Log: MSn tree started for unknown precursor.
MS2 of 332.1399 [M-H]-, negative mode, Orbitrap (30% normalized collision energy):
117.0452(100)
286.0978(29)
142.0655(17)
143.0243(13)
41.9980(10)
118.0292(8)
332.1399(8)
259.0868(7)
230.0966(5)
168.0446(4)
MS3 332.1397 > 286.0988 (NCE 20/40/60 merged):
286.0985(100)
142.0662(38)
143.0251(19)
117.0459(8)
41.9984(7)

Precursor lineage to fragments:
C20H18N3O2- -(C2H6O)-> C18H12N3O-
- What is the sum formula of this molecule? C20H19N3O2
- What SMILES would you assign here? CCOc1ccccc1C=NNC(=O)c1cc2ccccc2nc1C
